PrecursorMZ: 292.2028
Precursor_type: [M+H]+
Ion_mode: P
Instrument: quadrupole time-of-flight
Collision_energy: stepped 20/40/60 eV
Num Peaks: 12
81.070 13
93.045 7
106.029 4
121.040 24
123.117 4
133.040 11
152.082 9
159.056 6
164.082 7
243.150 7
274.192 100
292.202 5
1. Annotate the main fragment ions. 274.192 C16H24N3O+; 121.040 C6H5N2O+; 81.070 C6H9+
2. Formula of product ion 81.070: C6H9+
3. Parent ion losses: H2O (water) to 274.192
4. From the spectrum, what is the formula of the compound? C16H25N3O2
5. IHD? 6
6. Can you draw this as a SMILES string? CNC(=O)c1cccnc1NCC1(O)CCCC(C)(C)C1
7. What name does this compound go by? 2-{[(1-hydroxy-3,3-dimethylcyclohexyl)methyl]amino}-N-methylpyridine-3-carboxamide
